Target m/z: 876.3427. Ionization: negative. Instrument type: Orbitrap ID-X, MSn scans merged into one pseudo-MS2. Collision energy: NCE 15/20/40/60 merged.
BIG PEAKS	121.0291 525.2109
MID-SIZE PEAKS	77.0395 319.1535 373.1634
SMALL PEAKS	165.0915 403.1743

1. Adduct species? [M+HCOO]-
2. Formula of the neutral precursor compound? C45H53NO14
3. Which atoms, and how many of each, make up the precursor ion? C46H54NO16-
4. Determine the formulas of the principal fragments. 525.2109 C29H33O9-; 373.1634 C21H25O6-; 319.1535 C18H23O5-; 121.0291 C7H5O2-; 77.0395 C6H5-
5. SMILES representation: C(O)(C(=O)OC1CC2(O)C(OC(=O)c3ccccc3)C3C4(OC(C)=O)COC4CC(O)C3(C)C(=O)C(OC(C)=O)C(=C1C)C2(C)C)C(NC(=O)C(C)=CC)c1ccccc1
6. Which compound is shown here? Cephalomannine
7. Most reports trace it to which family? Taxaceae
